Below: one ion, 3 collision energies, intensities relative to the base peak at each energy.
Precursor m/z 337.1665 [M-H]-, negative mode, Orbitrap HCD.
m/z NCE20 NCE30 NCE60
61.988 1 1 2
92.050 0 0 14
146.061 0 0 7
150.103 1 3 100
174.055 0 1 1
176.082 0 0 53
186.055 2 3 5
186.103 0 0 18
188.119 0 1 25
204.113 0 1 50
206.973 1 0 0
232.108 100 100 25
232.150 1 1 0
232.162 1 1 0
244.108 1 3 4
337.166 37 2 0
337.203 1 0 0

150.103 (C8H12N3-) becomes the base peak at high energy, while 232.108 (C12H14N3O2-) holds that role at low energy.
Which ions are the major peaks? 232.108 C12H14N3O2-; 204.113 C11H14N3O-; 188.119 C11H14N3-; 186.103 C11H12N3-; 176.082 C9H10N3O-; 150.103 C8H12N3-; 92.050 C6H6N-
What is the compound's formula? C19H22N4O2
Best-matching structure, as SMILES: O=C(Nc1cc(C2CCCC2)[nH]n1)C1CC(=O)N(c2ccccc2)C1
